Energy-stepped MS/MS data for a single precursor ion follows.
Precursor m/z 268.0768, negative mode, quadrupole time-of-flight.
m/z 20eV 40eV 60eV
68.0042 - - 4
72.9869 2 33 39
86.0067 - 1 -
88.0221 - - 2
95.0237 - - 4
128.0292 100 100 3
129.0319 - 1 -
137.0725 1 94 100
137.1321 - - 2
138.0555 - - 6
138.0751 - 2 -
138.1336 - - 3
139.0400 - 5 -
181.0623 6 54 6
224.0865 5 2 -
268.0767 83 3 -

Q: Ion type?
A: [M-H]-
Q: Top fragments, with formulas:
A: 128.0292 C4H6N3S-
Q: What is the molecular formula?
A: C11H15N3O3S
Q: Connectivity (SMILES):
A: CCc1nnc(NC(=O)C2CCC(C(=O)O)C2)s1
